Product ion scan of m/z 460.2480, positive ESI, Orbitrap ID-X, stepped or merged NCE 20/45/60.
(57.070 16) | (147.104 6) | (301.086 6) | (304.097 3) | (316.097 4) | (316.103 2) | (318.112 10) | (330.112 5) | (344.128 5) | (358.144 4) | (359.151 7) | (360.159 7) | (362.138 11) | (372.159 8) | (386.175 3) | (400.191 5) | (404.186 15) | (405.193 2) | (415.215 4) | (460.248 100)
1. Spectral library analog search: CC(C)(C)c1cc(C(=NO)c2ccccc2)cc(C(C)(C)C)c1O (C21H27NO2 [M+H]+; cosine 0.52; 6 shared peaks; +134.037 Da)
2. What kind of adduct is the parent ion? [M+H]+
3. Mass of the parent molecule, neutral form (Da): 459.2410
4. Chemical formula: C29H33NO4
5. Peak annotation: 404.186 C25H26NO4+; 372.159 C24H22NO3+; 362.138 C22H20NO4+; 360.159 C23H22NO3+; 359.151 C23H21NO3+; 318.112 C20H16NO3+; 147.104 C10H13N+; 57.070 C4H9+
6. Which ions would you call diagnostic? 57.070 = butyl cation
7. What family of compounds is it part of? Benzene and substituted derivatives / Terphenyls
8. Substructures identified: carboxylic acid; alcohol; aniline nitrogen; benzene ring; pyrrolidine
9. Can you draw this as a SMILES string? CC(C)(C)c1cc(-c2cc(-c3ccc(C(=O)O)cc3)ccc2OCCO)ccc1N1CCCC1
10. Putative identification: Trifarotene
